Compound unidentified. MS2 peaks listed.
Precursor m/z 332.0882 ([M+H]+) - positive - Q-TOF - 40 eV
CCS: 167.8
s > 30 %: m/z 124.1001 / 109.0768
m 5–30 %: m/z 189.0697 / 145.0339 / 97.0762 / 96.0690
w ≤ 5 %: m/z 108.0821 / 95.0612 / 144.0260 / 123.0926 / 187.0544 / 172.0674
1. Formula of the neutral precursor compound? C13H15F2N3O3S
2. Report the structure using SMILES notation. CCn1nc(C)c(S(=O)(=O)Nc2cc(F)cc(F)c2O)c1C
